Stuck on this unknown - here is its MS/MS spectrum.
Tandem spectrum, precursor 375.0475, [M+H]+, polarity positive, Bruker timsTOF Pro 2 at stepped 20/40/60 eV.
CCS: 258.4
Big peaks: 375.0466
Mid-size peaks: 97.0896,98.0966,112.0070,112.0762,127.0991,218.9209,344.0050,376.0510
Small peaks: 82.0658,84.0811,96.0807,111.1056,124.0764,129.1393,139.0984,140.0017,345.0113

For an [M+H]+ ion, the uncharged species has mass 375.0475 - 1.0073 = 374.0402 Da.
The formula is C15H20BrClN2O2 (+1.5 ppm, RDBE 6).
Which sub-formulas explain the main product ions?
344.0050 C14H16BrClNO2+, loss of methylamine (CH5N)
218.9209 C7H5BrClO+, loss of C8H16N2O
127.0991 C7H13NO+, loss of C8H8BrClNO
112.0762 C6H10NO+, loss of C9H11BrClNO
112.0070 C6H5Cl+, loss of C9H16BrN2O2
98.0966 C6H12N+, loss of C9H9BrClNO2
97.0896 C6H11N+, loss of C9H10BrClNO2
Possible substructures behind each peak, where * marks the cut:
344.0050 *CC1CCCN(C(=O)COc2ccc(Br)cc2Cl)C1
218.9209 *COc1ccc(Br)cc1Cl
112.0762 *C(=O)N1CCCC(*)C1
112.0070 *c1ccc(*)c(Cl)c1
Annotation: CNCC1CCCN(C(=O)COc2ccc(Br)cc2Cl)C1, C15H20BrClN2O2
